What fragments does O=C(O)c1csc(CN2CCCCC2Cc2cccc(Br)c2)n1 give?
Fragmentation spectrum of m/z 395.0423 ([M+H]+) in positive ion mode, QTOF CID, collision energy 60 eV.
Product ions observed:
82.0656	4	C5H8N+
84.0815	37	C5H10N+
90.0477	5	C7H6+
96.0801	4	C6H10N+
97.0880	9	C6H11N+
104.0606	5	C8H8+
116.0625	9	C9H8+
129.0698	4	C10H9+
141.0697	3
156.0946	5	C12H12+
168.9655	100	C7H6Br+
186.1288	5	C13H16N+
192.9658	19	C9H6Br+
266.0543	23	C13H17BrN+
Collision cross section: 176.1
